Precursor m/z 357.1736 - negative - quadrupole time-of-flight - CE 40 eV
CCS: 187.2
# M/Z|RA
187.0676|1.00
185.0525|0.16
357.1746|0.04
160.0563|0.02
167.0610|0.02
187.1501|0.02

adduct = [M-H]-
formula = C19H23FN4O2
fragments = 187.0676 C11H8FN2-; 185.0525 C11H6FN2-
groups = amide, tertiary amine, aniline nitrogen, benzene ring, pyridine, morpholine, aryl fluoride
name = 2-[(3-fluorophenyl)amino]-N-[3-(morpholin-4-yl)propyl]pyridine-3-carboxamide
smiles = O=C(NCCCN1CCOCC1)c1cccnc1Nc1cccc(F)c1
